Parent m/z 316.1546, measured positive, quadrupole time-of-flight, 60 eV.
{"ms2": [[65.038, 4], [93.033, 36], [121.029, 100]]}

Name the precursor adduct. [M+H-NH3]+. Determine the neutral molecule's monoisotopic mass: 332.1736. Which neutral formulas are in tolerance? C18H24N2O4 (+0.8 ppm), C14H28F3O3P (+3.2 ppm), C18H24F4O (-7.4 ppm); 35 CHNOPSFCl formulas within 10 ppm. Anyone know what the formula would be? C18H24N2O4. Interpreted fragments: 121.029 C7H5O2+, 93.033 C6H5O+, 65.038 C5H5+. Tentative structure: COCC1(C(N)=O)CCCN1C(=O)c1ccc(OC2CCC2)cc1.
